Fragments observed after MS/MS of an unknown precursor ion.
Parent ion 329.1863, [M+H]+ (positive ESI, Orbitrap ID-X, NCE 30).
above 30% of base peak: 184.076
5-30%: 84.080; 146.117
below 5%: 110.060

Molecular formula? C19H24N2O3. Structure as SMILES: c1cccc(Cc2c[nH]cc2C(=O)N2CCC(OCCO)CC2)c1.
